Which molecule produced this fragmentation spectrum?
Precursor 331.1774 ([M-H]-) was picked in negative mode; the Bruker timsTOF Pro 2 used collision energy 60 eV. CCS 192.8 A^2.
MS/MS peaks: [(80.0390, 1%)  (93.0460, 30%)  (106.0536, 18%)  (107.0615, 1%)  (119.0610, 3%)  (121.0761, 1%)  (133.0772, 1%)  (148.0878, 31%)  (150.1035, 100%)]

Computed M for [M-H]-: 331.1774 + 1.0073 = 332.1847
formula_candidates=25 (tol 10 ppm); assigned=C17H24N4O3; error=-0.5 ppm; rdbe=8
MS2 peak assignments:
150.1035 C8H12N3-, loss of C9H11NO3
148.0878 C8H10N3-, loss of C9H13NO3
106.0536 C6H6N2-, loss of C11H17N2O3
93.0460 C5H5N2-, loss of C12H18N2O3
Each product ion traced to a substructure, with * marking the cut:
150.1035 *N1CCC(c2c[nH]cn2)CC1
148.0878 *N1CCC(c2c[nH]cn2)CC1
Verdict: COCC(NC(=O)N1CCC(c2c[nH]cn2)CC1)c1ccc(C)o1 (formula C17H24N4O3).
